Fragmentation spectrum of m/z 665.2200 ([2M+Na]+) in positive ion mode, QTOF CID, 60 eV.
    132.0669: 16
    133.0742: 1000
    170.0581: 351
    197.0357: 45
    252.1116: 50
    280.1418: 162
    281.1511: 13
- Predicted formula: C15H19N3O3S
- Groups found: phenol; aniline nitrogen; sulfonamide; benzene ring; imidazole
- SMILES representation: CC(C)n1cnc(S(=O)(=O)N2CCCc3cccc(O)c32)c1
- What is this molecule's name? 1-{[1-(propan-2-yl)-1H-imidazol-4-yl]sulfonyl}-1,2,3,4-tetrahydroquinolin-8-ol
